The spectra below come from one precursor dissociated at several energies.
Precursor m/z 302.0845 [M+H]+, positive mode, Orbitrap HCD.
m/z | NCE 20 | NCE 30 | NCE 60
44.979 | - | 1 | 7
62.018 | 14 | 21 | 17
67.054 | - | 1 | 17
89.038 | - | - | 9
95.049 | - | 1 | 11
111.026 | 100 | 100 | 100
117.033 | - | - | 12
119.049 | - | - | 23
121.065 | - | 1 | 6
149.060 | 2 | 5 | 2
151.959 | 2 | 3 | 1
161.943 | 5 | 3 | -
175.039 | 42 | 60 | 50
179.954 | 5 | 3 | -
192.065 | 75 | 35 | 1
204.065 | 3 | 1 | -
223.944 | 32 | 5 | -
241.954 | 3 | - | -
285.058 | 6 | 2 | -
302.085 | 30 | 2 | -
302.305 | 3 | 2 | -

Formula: C16H15NO3S
Smiles: COc1cccc2cc(C(=O)NCCc3ccsc3)oc12
